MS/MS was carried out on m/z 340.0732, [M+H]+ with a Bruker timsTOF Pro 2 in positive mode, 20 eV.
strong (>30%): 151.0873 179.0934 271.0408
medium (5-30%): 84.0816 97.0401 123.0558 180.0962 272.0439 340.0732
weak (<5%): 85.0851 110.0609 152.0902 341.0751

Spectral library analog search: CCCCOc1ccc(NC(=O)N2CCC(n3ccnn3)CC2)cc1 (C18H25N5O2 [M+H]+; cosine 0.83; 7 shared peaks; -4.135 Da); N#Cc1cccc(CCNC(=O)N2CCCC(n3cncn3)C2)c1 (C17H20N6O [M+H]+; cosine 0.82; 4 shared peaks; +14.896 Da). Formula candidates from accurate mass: C18H14NO4P (-0.4 ppm), C14H15Cl2N5O (+1.6 ppm), C10H7F6N7 (-2.3 ppm), C14H14ClF4NO2 (+3.0 ppm), C20H9N3O3 (+4.5 ppm); 96 CHNOPSFCl formulas within 10 ppm. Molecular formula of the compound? C14H15Cl2N5O. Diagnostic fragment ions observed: 84.0816 = tetrahydropyridinium (piperidine type). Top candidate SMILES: C1CCN(C(=O)Nc2cccc(Cl)c2Cl)CC1n1ccnn1.
